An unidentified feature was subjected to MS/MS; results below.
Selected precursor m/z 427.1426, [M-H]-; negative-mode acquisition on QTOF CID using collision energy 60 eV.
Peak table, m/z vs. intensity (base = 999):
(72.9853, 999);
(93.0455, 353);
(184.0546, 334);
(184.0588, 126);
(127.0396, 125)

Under [M-H]-, neutral M equals 427.1426 + 1.0073 = 428.1499 Da.
formula_candidates=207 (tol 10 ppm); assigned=C19H23F3N4O2S; error=+1.2 ppm; rdbe=9
Which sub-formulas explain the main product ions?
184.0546 C7H10N3OS-, loss of C12H12F3NO
93.0455 C5H5N2-, loss of C14H17F3N2O2S
Give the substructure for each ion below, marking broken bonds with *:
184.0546 *Nc1nnc(C2CCOCC2)s1
Assigned: 3-[5-(oxan-4-yl)-1,3,4-thiadiazol-2-yl]-1-{1-[3-(trifluoromethyl)phenyl]butyl}urea / C19H23F3N4O2S / FC(F)(F)c1cccc(C(CCC)NC(=O)Nc2nnc(C3CCOCC3)s2)c1
